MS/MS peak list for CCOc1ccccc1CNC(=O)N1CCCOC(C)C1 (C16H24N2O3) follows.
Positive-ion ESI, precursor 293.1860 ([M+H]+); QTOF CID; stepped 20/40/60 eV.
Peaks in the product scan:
mz: 135.081, int: 100.0 C9H11O+
mz: 91.055, int: 60.0 C7H7+
mz: 116.108, int: 35.8 C6H14NO+
mz: 107.050, int: 13.4 C7H7O+
mz: 107.086, int: 8.7 C8H11+
mz: 77.039, int: 8.4 C6H5+
mz: 142.087, int: 8.1 C7H12NO2+
mz: 72.081, int: 6.4 C4H10N+
mz: 79.055, int: 5.8 C6H7+
mz: 98.097, int: 4.2 C6H12N+
mz: 84.044, int: 3.1 C4H6NO+
mz: 115.055, int: 3.0 C9H7+
mz: 117.070, int: 3.0 C9H9+
mz: 65.039, int: 2.9 C5H5+
mz: 293.186, int: 2.3 C16H25N2O3+
mz: 105.071, int: 2.2 C8H9+
Collision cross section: 170.1
